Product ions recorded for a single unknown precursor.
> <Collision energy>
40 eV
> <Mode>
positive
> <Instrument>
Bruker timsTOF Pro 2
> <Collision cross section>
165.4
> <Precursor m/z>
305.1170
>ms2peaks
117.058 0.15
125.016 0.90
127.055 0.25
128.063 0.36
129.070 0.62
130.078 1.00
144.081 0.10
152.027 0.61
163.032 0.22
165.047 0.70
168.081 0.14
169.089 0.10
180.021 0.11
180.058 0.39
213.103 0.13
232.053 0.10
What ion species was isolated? [M+H]+
Write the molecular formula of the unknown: C15H17ClN4O
Compound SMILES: CCn1nncc1C(=O)N1CCCC1c1ccccc1Cl
Which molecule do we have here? 5-[2-(2-chlorophenyl)pyrrolidine-1-carbonyl]-1-ethyl-1H-1,2,3-triazole
